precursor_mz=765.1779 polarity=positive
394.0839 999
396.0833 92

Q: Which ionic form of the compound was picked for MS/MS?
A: [2M+Na]+
Q: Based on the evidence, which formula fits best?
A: C18H17N3O4S
Q: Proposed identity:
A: [2-(thiophen-2-yl)-1,3-oxazol-4-yl]methyl 6-(morpholin-4-yl)pyridine-3-carboxylate
Q: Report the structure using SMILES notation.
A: O=C(OCc1coc(-c2cccs2)n1)c1ccc(N2CCOCC2)nc1
Q: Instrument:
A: Bruker timsTOF Pro 2
Q: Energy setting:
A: 20/40/60 eV combined
Q: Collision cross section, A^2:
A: 273.4
